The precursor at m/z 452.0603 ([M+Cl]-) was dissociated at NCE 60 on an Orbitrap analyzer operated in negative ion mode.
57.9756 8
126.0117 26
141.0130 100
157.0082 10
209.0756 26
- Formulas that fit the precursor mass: C12H24ClN5O5S2 (+0.4 ppm), C21H13ClFN7 (+1.0 ppm), C20H20ClN3O3S (-1.2 ppm), C17H23NO7S2 (-1.7 ppm), C13H26Cl2N5O2PS (-3.1 ppm); 110 CHNOPSFCl formulas within 5 ppm
- Determine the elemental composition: C20H20ClN3O3S
- MS2 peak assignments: 209.0756 C10H13N2OS-, 141.0130 C5H5N2OS-, 126.0117 C6H5ClN-
- Connectivity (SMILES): CNC(=S)N(Cc1ccc(OC)cc1)C1CC(=O)N(c2ccc(Cl)cc2)C1=O
